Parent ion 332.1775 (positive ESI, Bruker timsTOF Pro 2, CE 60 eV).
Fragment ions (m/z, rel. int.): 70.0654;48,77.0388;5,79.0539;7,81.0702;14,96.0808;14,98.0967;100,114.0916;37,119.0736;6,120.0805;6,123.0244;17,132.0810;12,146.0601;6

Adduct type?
[M+H]+
Suggest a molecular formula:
C18H22FN3O2
Tentative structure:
Fc1ccc(-c2nnc(CN3CCC(OCC4CC4)CC3)o2)cc1
